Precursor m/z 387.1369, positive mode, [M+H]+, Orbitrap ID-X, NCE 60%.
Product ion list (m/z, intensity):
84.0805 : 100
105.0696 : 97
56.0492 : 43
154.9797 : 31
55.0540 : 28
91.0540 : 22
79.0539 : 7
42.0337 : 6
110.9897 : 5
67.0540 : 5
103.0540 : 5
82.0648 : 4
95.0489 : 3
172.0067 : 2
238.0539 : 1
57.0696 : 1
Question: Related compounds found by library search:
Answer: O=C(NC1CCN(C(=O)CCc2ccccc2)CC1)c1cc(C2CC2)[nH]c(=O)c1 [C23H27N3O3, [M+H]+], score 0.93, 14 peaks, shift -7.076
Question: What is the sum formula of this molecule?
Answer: C20H22N2O4S
Question: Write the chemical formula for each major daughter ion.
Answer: 154.9797 C6H3O3S+; 105.0696 C8H9+; 84.0805 C5H10N+; 56.0492 C3H6N+; 55.0540 C4H7+
Question: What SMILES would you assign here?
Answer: O=C(O)c1ccc(C(=O)NC2CCN(C(=O)CCc3ccccc3)CC2)s1
